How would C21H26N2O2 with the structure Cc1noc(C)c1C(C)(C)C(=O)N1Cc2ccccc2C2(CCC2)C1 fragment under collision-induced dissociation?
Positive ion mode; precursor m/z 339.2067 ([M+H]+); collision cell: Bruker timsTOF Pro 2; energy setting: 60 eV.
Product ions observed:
(81.0569, 4.5); (91.0544, 13.7); (96.0808, 44.0); (115.0543, 30.7); (117.0699, 9.7); (127.0544, 13.9); (128.0624, 36.4); (129.0701, 67.4); (138.0913, 6.7); (141.0705, 7.4); (142.0765, 15.3); (143.0733, 35.6); (144.0812, 100.0); (170.0968, 23.3); (172.1127, 12.4); (186.1278, 10.1)
Collision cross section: 178.0
